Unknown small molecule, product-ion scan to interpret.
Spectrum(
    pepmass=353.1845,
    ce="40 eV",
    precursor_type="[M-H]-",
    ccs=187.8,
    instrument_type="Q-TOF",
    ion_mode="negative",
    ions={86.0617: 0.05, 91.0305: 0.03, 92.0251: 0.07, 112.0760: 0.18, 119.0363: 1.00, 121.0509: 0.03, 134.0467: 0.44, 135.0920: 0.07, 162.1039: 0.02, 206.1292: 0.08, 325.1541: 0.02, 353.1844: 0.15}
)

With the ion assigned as [M-H]-, the free molecule has mass 353.1845 + 1.0073 = 354.1918.
Of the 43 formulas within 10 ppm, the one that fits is C17H22N8O (+0.3 ppm, RDBE 11).
Assigned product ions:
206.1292 C11H16N3O-, loss of C6H5N5
135.0920 C8H11N2-, loss of C9H10N6O
134.0467 C5H4N5-, loss of C12H17N3O
119.0363 C5H3N4-, loss of C12H18N4O
112.0760 C6H10NO-, loss of C11H11N7
91.0305 C5H3N2-, loss of C12H18N6O
86.0617 C4H8NO-, loss of C13H13N7
The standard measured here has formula C17H22N8O and structure CCN1C(=O)CCC(CNc2ccc3nncn3n2)C1c1cnn(C)c1.
